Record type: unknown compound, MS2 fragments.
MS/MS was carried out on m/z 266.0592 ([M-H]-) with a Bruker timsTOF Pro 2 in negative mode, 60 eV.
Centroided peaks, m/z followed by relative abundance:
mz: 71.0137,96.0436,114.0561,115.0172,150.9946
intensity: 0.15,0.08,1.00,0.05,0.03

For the [M-H]- case the neutral comes to 266.0592 + 1.0073 = 267.0665 Da.
Accurate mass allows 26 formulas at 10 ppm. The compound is C13H14ClNO3 (+1.0 ppm, 7 rings plus double bonds).
Annotated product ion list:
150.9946 C8H4ClO-, loss of C5H9NO2
115.0172 C8H3O-, loss of C5H10ClNO2
114.0561 C5H8NO2-, loss of C8H5ClO
96.0436 C5H6NO-, loss of C8H7ClO2
71.0137 C3H3O2-, loss of C10H10ClNO
Suggested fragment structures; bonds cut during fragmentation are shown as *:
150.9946 *C(=O)Cc1cccc(Cl)c1
115.0172 *C(=O)Cc1cccc(*)c1
114.0561 *NC1CC(C(=O)O)C1
Pretty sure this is (1s,3s)-3-[2-(3-chlorophenyl)acetamido]cyclobutane-1-carboxylic acid, C13H14ClNO3, SMILES O=C(Cc1cccc(Cl)c1)NC1CC(C(=O)O)C1.
